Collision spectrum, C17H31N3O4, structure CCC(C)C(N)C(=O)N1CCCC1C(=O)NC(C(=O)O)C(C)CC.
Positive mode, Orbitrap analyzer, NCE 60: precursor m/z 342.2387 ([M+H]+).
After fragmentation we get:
69.0697 3, 70.0650 100, 86.0963 13
